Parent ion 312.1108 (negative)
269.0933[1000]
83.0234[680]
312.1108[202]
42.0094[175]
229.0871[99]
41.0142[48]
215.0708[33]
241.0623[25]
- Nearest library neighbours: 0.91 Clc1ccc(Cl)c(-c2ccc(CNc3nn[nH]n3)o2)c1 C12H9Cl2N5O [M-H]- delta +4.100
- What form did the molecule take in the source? [M-H]-
- Which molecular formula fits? C15H15N5O3
- What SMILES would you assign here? CCOC(=O)c1ccc(-c2ccc(CNc3nn[nH]n3)o2)cc1
- Instrument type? Orbitrap ID-X
- Energy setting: NCE 30
